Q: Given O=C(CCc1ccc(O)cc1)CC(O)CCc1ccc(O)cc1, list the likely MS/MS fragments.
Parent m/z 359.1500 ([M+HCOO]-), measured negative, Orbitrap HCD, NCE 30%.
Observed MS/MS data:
149.0605/100
163.0762/9
313.1427/7
